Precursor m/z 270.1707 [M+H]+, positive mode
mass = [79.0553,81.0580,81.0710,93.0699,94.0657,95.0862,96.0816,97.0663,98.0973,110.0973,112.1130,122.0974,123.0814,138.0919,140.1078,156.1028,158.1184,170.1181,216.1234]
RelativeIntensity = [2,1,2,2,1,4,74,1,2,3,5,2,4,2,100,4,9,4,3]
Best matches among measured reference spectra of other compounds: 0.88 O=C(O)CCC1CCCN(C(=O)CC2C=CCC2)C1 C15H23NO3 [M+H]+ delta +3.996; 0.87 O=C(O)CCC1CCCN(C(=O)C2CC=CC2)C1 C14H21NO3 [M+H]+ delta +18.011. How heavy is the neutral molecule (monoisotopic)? 269.1627. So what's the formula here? C14H23NO4. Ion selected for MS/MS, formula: C14H24NO4+. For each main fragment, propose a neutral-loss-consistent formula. 170.1181 C9H16NO2+; 158.1184 C8H16NO2+; 156.1028 C8H14NO2+; 140.1078 C8H14NO+; 123.0814 C8H11O+; 112.1130 C7H14N+; 96.0816 C6H10N+; 95.0862 C7H11+. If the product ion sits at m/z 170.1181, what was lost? C5H8O2. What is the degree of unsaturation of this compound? 4. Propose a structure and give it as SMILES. OC(=O)CC1CCCN(C(=O)COCC2CC2)CC1. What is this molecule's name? 2-{1-[2-(cyclopropylmethoxy)acetyl]azepan-4-yl}acetic acid. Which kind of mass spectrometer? Bruker timsTOF Pro 2. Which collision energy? 40 eV. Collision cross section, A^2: 164.1.
